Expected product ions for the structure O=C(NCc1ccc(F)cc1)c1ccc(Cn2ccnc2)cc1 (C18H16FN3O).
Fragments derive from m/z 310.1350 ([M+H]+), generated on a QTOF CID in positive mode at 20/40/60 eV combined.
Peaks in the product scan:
90.0464	61
91.0544	999
109.0451	234
118.0414	41
119.0489	36
124.0561	149
196.0685	45
197.0750	37
214.1033	86
224.0875	55
242.0983	591
310.1357	609
Ion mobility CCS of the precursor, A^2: 187.7
